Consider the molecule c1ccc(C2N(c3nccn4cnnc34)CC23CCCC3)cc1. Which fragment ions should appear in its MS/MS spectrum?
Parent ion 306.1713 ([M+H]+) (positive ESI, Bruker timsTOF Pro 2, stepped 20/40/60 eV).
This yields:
# dominant, > 30 %
121.0511	148.0624
# intermediate, 5–30 %
94.0401	129.0701	136.0623	306.1714
# minor, ≤ 5 %
67.0292	82.0401	91.0544	128.0620	171.1173
